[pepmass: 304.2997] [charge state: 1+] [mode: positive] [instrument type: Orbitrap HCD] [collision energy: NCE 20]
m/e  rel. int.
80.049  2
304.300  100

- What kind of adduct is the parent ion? [M]+
- So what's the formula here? C21H38N+
- Give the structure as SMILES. CCCCCCCCCCCCCCCC[n+]1ccccc1
- Title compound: Cetylpyridinium
